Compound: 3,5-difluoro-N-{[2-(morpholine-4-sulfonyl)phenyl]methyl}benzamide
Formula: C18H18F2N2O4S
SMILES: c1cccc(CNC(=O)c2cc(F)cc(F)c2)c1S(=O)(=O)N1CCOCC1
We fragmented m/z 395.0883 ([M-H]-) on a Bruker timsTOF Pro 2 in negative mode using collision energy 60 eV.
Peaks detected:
MZ=63.9631|INT=20
MZ=64.9713|INT=21
MZ=73.0088|INT=12
MZ=77.0406|INT=3
MZ=93.0155|INT=100
MZ=106.0423|INT=5
MZ=113.0211|INT=80
MZ=118.0307|INT=3
MZ=131.0361|INT=2
MZ=131.0387|INT=3
MZ=141.0006|INT=9
MZ=150.0241|INT=13
MZ=182.0261|INT=2
MZ=182.0294|INT=4
